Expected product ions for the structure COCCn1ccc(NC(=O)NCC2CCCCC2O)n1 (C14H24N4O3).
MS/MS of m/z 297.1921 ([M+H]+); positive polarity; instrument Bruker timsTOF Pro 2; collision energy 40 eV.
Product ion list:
81.0453 27 C4H5N2+
93.0704 35 C7H9+
95.0862 360 C7H11+
108.0564 30 C5H6N3+
110.0356 45 C4H4N3O+
110.0720 120 C5H8N3+
112.1130 108 C7H14N+
130.1237 21 C7H16NO+
136.0514 892 C6H6N3O+
142.0985 118 C6H12N3O+
168.0776 999 C7H10N3O2+
185.1047 64 C7H13N4O2+
CCS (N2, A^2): 172.2
